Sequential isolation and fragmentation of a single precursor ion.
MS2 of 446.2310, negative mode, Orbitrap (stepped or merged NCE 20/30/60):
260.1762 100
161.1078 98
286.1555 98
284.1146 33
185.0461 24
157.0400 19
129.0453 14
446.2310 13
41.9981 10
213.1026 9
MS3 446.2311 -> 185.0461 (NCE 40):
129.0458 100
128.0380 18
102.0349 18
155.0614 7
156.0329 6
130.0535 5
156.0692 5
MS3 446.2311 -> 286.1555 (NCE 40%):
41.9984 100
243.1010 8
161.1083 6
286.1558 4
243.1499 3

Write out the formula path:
C24H28N7O2- -(C15H23N3O)-> C9H5N4O-
C24H28N7O2- -(C8H8N4)-> C16H20N3O2-
1. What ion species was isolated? [M-H]-
2. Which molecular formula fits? C24H29N7O2
3. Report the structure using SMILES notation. CCCC(NC(=O)Cc1ccc(-n2cnnn2)cc1)C(=O)Nc1cccc(N2CCCC2)c1
